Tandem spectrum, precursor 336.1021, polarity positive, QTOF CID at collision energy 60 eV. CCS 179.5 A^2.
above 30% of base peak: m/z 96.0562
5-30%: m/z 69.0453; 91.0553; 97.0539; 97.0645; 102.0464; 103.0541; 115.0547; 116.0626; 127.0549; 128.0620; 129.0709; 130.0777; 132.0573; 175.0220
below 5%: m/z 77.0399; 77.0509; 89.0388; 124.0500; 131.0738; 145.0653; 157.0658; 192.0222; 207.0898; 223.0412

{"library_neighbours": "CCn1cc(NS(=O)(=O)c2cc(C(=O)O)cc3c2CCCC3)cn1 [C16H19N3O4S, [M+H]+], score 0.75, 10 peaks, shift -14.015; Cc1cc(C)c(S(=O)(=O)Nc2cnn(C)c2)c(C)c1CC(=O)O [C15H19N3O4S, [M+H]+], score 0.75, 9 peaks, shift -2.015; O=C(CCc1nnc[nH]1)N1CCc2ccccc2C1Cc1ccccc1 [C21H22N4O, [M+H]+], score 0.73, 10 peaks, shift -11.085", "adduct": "[M+H]+", "formula": "C15H17N3O4S", "diagnostic_ions": "91.0553 = benzyl/tropylium", "smiles": "Cn1cc(NS(=O)(=O)c2cc(C(=O)O)cc3c2CCCC3)cn1"}
